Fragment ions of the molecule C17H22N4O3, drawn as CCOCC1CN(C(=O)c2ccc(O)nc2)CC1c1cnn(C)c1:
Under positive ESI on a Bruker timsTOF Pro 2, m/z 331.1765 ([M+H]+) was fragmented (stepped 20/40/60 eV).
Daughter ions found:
<peaks>
[66.0345,25] = C4H4N+
[94.0293,258] = C5H4NO+
[94.0658,23] = C6H8N+
[95.0611,74] = C5H7N2+
[106.0655,20] = C7H8N+
[121.0772,53] = C7H9N2+
[122.0246,1000] = C6H4NO2+
[133.0765,22] = C8H9N2+
[135.0927,117] = C8H11N2+
[147.0925,104] = C9H11N2+
[164.1188,100] = C9H14N3+
[181.1343,123] = C10H17N2O+
[210.1606,721] = C11H20N3O+
[285.1342,53] = C15H17N4O2+
[331.1767,378] = C17H23N4O3+
</peaks>
CCS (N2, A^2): 182.5
